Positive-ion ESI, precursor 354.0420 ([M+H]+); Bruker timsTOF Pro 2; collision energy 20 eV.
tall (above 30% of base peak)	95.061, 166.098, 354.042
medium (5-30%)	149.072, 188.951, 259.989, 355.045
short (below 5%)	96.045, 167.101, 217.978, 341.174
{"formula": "C15H13Cl2N3O3", "groups": "amide, phenol, benzene ring, pyridine, aryl chloride", "smiles": "O=C(CCNC(=O)c1c(O)cc(Cl)cc1Cl)Nc1ccncc1", "name": "3-[(2,4-dichloro-6-hydroxyphenyl)formamido]-N-(pyridin-4-yl)propanamide"}
